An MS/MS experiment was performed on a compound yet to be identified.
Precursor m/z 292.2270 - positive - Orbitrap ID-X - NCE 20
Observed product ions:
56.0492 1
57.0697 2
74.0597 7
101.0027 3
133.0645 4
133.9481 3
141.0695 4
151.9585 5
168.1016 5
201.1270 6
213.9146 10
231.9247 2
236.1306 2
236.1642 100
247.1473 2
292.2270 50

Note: [M+H]+ assumed; M = 292.2270 - 1.0073 = 291.2197 Da.
5 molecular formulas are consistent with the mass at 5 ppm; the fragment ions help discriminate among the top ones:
C18H29NO2 -0.4 ppm, 76%
C15H30FNO3 -4.3 ppm, 7%
C11H26FN7O +4.9 ppm, 11%
Result: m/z 168.1016 explained (C9H14NO2+, C18H29NO2); not explained (C11H26FN7O).
Consensus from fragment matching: C18H29NO2 (-0.4 ppm error, RDBE 5).
Given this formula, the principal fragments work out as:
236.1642 C14H22NO2+, loss of butene (C4H8)
201.1270 C14H17O+, loss of C4H13NO
168.1016 C9H14NO2+, loss of C9H16
141.0695 C11H9+, loss of C7H21NO2
133.0645 C9H9O+, loss of C9H21NO
74.0597 C3H8NO+, loss of C15H22O
Structural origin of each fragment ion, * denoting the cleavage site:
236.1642 *NCC(O)COc1ccccc1C1CCCC1
201.1270 *CC(*)COc1ccccc1C1CCCC1
168.1016 *NCC(O)COc1ccccc1*
74.0597 *CC(O)CN*
Assign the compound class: Benzenoids / Phenol ethers
Answer: penbutolol; C18H29NO2; CC(C)(C)NCC(O)COc1ccccc1C1CCCC1
